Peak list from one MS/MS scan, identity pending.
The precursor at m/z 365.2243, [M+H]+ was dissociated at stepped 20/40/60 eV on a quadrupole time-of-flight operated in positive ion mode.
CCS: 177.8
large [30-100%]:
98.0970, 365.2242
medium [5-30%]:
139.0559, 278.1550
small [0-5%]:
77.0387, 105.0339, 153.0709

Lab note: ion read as [M+H]+, so M = 365.2243 - 1.0073 = 364.2170 Da.
My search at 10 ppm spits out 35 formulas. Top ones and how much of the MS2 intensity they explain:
C20H29FN2O3 +2.2 ppm, 100%
C16H28N8S +3.5 ppm, 100%
C23H28N2O2 +5.3 ppm, 100%
C16H25FN8O +9.6 ppm, 100%
Fragment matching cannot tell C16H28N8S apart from C20H29FN2O3; the correct formula is C20H29FN2O3 (+2.2 ppm, RDBE 7).
Taking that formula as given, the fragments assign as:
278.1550 C16H21FNO2+, loss of morpholine (C4H9NO)
139.0559 C8H8FO+, loss of C12H22N2O2
98.0970 C6H12N+, loss of C14H18FNO3
This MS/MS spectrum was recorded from C(=O)(CCc1ccc(OC)c(F)c1)N1CCC(CN2CCOCC2)CC1, which has the formula C20H29FN2O3.
